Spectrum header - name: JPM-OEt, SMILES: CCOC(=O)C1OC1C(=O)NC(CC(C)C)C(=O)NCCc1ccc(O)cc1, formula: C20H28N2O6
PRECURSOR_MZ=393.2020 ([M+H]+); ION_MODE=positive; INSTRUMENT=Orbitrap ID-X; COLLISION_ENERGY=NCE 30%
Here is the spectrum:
mz = [71.0125, 86.0961, 89.0230, 117.0544, 121.0645, 138.0911, 228.1234]
intensity = [2, 22, 5, 12, 100, 25, 23]
ion = ["C3H3O2+", "C5H12N+", "C3H5O3+", "C5H9O3+", "C8H9O+", "C8H12NO+", "C11H18NO4+"]
